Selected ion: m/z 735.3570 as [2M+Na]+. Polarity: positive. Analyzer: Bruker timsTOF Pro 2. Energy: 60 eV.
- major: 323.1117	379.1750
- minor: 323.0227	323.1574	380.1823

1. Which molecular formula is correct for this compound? C19H24N4O3
2. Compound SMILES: N(C(=O)c1cnn(C(C)(C)C)c1C)c1cccc(CN2CCOC2=O)c1
